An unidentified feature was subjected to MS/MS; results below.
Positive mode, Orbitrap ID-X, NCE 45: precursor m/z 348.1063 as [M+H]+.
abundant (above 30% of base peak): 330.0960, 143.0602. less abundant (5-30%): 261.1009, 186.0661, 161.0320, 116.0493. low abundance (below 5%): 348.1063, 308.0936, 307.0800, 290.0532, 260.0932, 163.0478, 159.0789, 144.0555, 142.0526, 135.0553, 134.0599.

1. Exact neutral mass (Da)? 347.0994
2. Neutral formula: C16H12F3N5O
3. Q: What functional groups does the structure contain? amide; benzene ring; pyrazole; pyrimidine; trifluoromethyl
4. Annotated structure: Cc1nc(C(=O)Nc2cccc(-c3ccn[nH]3)c2)cc(C(F)(F)F)n1
